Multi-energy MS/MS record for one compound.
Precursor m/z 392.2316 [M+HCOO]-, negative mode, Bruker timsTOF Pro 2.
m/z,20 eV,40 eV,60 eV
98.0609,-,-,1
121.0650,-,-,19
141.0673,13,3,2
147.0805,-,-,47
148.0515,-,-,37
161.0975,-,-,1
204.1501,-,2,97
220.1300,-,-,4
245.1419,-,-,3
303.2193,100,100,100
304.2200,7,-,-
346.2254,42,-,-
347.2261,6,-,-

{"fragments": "346.2254 C18H28N5O2-, 303.2193 C17H27N4O-, 204.1501 C12H18N3-, 148.0515 C7H6N3O-, 141.0673 C6H9N2O2-", "formula": "C18H29N5O2", "smiles": "CCCC(NC(N)=O)C(=O)Nc1cnc(N2CCCCC2C)c(C)c1"}
